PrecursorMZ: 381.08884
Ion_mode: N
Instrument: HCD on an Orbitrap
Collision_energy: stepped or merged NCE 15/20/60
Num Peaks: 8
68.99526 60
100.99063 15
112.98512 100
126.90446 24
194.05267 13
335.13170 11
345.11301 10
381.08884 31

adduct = [M+Cl]-
formula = C17H19ClN4O2
precursor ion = C17H19Cl2N4O2-
fragments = 345.11301 C17H18ClN4O2-
neutral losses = ClH (hydrogen chloride) to 345.11301
smiles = CC(=O)N1CCC(NC(=O)CCn2cc(Cl)cn2)c2ccccc21
